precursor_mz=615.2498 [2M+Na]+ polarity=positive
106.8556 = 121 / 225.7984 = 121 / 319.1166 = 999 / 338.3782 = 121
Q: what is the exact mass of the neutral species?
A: 296.1292
Q: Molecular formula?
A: C15H21ClN2O2
Q: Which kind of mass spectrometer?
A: Bruker timsTOF Pro 2
Q: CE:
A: 60 eV
Q: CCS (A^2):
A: 239.5
